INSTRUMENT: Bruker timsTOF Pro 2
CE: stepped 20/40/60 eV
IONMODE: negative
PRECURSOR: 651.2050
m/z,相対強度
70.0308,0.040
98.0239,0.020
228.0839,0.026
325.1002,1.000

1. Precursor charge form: [2M-H]-
2. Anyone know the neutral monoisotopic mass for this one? 326.1067
3. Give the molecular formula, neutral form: C18H15FN2O3
4. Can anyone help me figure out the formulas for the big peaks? 70.0308 C3H4NO-
5. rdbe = 12
6. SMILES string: O=C1NC(=O)CC1Cc1ccc(NC(=O)c2cccc(F)c2)cc1
